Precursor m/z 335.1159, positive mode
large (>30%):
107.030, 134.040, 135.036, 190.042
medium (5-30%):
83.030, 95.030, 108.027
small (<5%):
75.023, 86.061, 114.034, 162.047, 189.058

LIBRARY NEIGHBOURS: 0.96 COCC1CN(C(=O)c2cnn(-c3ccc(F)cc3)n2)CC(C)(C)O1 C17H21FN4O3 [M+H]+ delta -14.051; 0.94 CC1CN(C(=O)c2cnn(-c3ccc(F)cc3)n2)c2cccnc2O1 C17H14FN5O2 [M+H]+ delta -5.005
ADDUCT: [M+H]+
NEUTRAL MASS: 334.1077
CANDIDATE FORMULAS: C15H15FN4O4 (+2.7 ppm), C12H19ClF4N2O2 (+4.5 ppm), C10H22O12 (-7.5 ppm); 79 CHNOPSFCl formulas within 10 ppm
FORMULA: C15H15FN4O4
FRAGMENTS: 190.042 C9H5FN3O+; 189.058 C9H6FN4+; 95.030 C6H4F+
NAME: 2-{4-[2-(4-fluorophenyl)-2H-1,2,3-triazole-4-carbonyl]morpholin-3-yl}acetic acid
SMILES: O=C(O)CC1COCCN1C(=O)c1cnn(-c2ccc(F)cc2)n1
INSTRUMENT: Bruker timsTOF Pro 2
COLLISION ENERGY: 60 eV
CCS: 174.7
